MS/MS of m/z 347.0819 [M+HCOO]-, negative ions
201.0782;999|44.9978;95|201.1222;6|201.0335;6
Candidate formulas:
C14H14N4O2S (-0.2 ppm), C9H17F2N2O5P (-2.0 ppm), C9H14F4N4OS (+4.1 ppm), C11H20F2O3S2 (+5.0 ppm); 28 CHNOPSFCl formulas within 5 ppm
From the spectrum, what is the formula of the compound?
C14H14N4O2S
Any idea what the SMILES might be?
O=C(CC1CSc2nccc(=O)n21)NCc1cccnc1
Instrument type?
Orbitrap ID-X
Energy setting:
NCE 15
